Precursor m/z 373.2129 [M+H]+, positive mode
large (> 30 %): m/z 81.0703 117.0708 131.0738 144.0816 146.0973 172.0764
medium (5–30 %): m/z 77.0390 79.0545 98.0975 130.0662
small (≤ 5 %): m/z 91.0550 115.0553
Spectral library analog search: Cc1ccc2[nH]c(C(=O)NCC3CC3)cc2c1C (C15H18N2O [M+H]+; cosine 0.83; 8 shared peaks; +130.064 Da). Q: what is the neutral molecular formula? C21H28N2O4. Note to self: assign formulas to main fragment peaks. 172.0764 C11H10NO+, 146.0973 C10H12N+, 144.0816 C10H10N+, 131.0738 C9H9N+, 81.0703 C6H9+. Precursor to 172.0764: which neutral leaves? C10H19NO3. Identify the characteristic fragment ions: 77.0390 = phenyl. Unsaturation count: 9. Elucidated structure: CCOC(=O)COC1CCC(NC(=O)c2cc3c(C)c(C)ccc3[nH]2)CC1. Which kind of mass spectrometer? Bruker timsTOF Pro 2. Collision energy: 60 eV. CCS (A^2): 199.9.
